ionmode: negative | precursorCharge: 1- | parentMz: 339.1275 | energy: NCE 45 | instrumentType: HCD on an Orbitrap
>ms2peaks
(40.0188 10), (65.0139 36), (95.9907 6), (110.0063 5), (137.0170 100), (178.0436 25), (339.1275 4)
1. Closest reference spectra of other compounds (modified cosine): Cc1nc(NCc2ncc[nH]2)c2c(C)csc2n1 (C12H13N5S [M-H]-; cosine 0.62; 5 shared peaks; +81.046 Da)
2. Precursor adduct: [M-H]-
3. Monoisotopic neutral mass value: 340.1358
4. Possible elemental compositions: C15H18F2N4O3 (+0.2 ppm), C18H20N4OS (-3.0 ppm), C9H19F2N8O2P (+3.3 ppm), C13H23F2N2O4P (-4.6 ppm); 31 CHNOPSFCl formulas within 5 ppm
5. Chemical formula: C18H20N4OS
6. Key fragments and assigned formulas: 178.0436 C8H8N3S-; 110.0063 C5H4NS-; 95.9907 C4H2NS-; 65.0139 C3HN2-; 40.0188 C2H2N-
7. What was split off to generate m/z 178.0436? C10H11NO
8. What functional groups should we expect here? amide, benzene ring, pyrazole, thiazole
9. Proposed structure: Cc1nc(C)c(-c2cc(C(=O)NCCCc3ccccc3)n[nH]2)s1
